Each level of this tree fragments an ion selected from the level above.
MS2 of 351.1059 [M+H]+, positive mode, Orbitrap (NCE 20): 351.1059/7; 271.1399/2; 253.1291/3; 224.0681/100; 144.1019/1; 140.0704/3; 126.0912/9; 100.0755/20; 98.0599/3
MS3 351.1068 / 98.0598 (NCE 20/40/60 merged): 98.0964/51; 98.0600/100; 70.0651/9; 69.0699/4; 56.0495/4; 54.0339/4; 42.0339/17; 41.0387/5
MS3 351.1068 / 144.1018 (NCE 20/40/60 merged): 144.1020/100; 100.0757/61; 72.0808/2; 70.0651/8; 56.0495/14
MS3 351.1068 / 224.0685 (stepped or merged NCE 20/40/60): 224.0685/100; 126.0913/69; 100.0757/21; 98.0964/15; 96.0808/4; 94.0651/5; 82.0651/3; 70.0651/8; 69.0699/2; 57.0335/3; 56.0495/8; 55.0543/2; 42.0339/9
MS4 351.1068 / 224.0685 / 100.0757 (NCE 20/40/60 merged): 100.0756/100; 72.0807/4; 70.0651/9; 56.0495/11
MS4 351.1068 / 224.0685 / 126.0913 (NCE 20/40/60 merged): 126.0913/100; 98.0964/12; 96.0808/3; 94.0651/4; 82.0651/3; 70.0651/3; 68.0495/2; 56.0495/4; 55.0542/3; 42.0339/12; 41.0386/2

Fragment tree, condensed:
C11H20N4O7P+, minus C6H12N3O6P gives C5H8NO+
C11H20N4O7P+, minus C4H6N3O5P gives C7H14NO2+
C11H20N4O7P+, minus C4H5N3O2 gives C7H15NO5P+, minus C2H5O4P gives C5H10NO+
C11H20N4O7P+, minus C4H5N3O2 gives C7H15NO5P+, minus H3O4P gives C7H12NO+
FORMULA	C11H19N4O7P
SMILES	Cc1ncc([N+](=O)[O-])n1CC(CN1CCOCC1)OP(=O)(O)O
NAME	Dextrorotation nimorazole phosphate ester
